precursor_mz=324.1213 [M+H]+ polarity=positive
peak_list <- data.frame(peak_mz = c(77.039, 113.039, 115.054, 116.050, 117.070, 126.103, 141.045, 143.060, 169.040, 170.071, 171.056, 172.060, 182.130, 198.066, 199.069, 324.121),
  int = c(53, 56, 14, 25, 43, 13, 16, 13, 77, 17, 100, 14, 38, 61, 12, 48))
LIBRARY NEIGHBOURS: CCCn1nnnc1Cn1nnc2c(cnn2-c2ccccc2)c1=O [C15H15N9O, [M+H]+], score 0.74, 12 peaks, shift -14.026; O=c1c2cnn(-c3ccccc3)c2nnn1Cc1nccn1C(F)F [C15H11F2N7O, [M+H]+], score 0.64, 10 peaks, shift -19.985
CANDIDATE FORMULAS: C14H26ClNOS2 (-1.3 ppm), C13H18N5O3P (-2.2 ppm), C15H13N7O2 (+2.9 ppm), C10H13F4N7O (+7.0 ppm); 56 CHNOPSFCl formulas within 10 ppm
FORMULA: C15H13N7O2
FRAGMENTS: 77.039 C6H5+
DIAGNOSTIC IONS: 77.039 = phenyl
SMILES: CCc1noc(Cn2nnc3c(cnn3-c3ccccc3)c2=O)n1
INSTRUMENT: Bruker timsTOF Pro 2
COLLISION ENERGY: stepped 20/40/60 eV
CCS: 175.6
